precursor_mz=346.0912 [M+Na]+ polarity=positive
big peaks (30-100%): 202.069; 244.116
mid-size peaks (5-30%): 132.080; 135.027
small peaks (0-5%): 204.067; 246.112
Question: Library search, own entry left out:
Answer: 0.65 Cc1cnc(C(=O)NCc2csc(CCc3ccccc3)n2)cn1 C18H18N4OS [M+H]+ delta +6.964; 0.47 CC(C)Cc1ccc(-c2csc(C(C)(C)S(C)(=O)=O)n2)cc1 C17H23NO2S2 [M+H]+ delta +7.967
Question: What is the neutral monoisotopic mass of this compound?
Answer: 323.1014
Question: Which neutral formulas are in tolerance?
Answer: C8H14F5N5O3 (+0.9 ppm), C16H21NO2S2 (+1.9 ppm), C10H14N9O2P (+3.6 ppm), C13H19F2NO4S (+5.2 ppm), C13H23Cl2N3S (+9.3 ppm); 53 CHNOPSFCl formulas within 10 ppm
Question: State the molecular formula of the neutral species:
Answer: C16H21NO2S2
Question: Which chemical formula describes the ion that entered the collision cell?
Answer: C16H21NNaO2S2+
Question: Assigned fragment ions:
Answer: 244.116 C15H18NS+, 202.069 C12H12NS+
Question: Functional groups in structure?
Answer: sulfone; benzene ring; thiazole
Question: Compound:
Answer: 2-(2-methanesulfonylpropan-2-yl)-4-[4-(propan-2-yl)phenyl]-1,3-thiazole
Question: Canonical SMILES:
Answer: c1cc(C(C)C)ccc1-c1csc(C(C)(C)S(C)(=O)=O)n1
Question: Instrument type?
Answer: Bruker timsTOF Pro 2
Question: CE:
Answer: 40 eV
Question: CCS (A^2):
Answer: 182.7
